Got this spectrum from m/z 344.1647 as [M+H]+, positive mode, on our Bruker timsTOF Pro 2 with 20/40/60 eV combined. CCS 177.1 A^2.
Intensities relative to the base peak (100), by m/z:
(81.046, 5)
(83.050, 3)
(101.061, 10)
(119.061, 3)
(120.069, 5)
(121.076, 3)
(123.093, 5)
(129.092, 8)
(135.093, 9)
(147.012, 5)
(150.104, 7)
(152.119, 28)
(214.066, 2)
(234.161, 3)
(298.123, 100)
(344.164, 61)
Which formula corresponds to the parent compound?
C15H25N3O4S
2D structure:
CCOC(=O)CCCCS(=O)(=O)N1CCCC(c2ccn[nH]2)C1
